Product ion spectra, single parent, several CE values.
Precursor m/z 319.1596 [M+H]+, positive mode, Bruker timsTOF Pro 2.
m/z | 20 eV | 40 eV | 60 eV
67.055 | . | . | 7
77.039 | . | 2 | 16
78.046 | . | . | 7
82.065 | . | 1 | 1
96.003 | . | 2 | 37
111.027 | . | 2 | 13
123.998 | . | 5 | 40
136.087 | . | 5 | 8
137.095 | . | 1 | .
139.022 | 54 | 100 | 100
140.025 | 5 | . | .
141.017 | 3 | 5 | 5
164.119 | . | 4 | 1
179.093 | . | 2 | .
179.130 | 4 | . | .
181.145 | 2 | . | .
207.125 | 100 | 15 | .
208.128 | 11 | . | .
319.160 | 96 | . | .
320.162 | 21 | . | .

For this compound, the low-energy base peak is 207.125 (C10H15N4O+) and the high-energy base peak is 139.022 (C7H7OS+).
Fragments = 207.125 C10H15N4O+; 139.022 C7H7OS+; 111.027 C6H7S+; 96.003 C5H4S+
Formula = C16H22N4OS
Smiles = CCc1ccc(C(=O)N2CCC(c3nncn3CC)CC2)s1
